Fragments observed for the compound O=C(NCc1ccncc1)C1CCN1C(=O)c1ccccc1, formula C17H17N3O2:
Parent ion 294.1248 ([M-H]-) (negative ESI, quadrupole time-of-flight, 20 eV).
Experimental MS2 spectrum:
77.0393 (int. 14) "C6H5-"
160.0757 (int. 31) "C10H10NO-"
161.0725 (int. 8) "C9H9N2O-"
188.0727 (int. 100) "C11H10NO2-"
188.1182 (int. 4)
Collision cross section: 170.9
